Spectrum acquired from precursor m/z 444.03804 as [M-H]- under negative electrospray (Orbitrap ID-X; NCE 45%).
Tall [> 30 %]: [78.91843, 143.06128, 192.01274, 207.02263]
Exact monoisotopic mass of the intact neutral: 445.0460. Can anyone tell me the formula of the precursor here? C20H19BrN3O2S-. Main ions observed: 207.02263 C9H7N2O2S-, 192.01274 C9H6NO2S-, 78.91843 Br-. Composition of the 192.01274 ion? C9H6NO2S-. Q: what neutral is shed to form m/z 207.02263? C11H12BrN. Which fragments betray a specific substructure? 78.91843 = bromide. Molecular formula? C20H20BrN3O2S. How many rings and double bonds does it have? 12. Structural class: Organoheterocyclic compounds > Isoquinolines and derivatives. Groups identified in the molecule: secondary amine, sulfonamide, benzene ring, pyridine, aryl bromide. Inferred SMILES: O=S(=O)(NCCNCC=Cc1ccc(Br)cc1)c1cccc2cnccc12. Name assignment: h-89.
